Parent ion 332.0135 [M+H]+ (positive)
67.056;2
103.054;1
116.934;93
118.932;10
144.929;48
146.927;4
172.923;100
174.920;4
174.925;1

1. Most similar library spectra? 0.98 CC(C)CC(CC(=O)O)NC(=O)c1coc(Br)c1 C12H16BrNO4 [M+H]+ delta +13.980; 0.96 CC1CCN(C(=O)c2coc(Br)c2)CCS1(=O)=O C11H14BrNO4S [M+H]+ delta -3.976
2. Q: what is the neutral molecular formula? C12H14BrNO5
3. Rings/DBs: 6
4. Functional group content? carboxylic acid; amide; furan; aryl bromide
5. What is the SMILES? c1(C(=O)N(CC(=O)O)C2CCOCC2)coc(Br)c1
6. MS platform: Bruker timsTOF Pro 2
7. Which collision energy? 60 eV
8. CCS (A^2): 163.3
